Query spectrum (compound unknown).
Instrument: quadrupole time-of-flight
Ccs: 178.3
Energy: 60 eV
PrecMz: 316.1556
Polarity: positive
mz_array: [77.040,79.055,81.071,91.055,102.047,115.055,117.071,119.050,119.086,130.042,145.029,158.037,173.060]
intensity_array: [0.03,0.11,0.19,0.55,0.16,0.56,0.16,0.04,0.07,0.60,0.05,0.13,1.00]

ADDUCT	[M+H]+
FORMULA	C18H21NO4
SMILES	CCc1ccc2occ(C(=O)NC3CCC(C(=O)O)CC3)c2c1
